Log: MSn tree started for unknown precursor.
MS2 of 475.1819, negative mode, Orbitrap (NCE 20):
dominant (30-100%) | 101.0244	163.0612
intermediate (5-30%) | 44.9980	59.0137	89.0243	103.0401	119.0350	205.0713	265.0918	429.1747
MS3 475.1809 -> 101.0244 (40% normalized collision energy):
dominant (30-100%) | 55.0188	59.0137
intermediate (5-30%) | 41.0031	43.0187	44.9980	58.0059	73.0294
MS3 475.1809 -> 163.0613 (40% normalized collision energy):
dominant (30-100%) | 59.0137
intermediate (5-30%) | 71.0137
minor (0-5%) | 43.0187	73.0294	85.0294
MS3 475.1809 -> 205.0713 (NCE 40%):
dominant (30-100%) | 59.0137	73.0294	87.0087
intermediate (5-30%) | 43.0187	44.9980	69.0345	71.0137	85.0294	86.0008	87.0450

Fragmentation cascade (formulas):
C21H31O12- -(C17H26O9)-> C4H5O3-
C21H31O12- -(C15H20O7)-> C6H11O5-
C21H31O12- -(C13H18O6)-> C8H13O6-
- Adduct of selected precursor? [M+HCOO]-
- Which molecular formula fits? C20H30O10
- Is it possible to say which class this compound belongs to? Organooxygen compounds / Carbohydrates and carbohydrate conjugates
- Which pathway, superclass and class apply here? Shikimates and Phenylpropanoids; Phenylethanoids (C6-C2); Phenylethanoids
- Identity: 2-Phenylethyl D-rutinoside
- Write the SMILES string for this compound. CC1OC(OCC2OC(OCCc3ccccc3)C(O)C(O)C2O)C(O)C(O)C1O
